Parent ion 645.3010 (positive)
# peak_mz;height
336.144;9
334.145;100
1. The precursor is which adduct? [2M+Na]+
2. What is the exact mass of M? 311.1555
3. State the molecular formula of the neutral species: C16H25NO3S
4. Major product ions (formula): 334.145 C16H25NNaO3S+
5. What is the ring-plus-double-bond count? 5
6. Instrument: Bruker timsTOF Pro 2
7. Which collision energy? 40 eV
8. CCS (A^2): 276.7
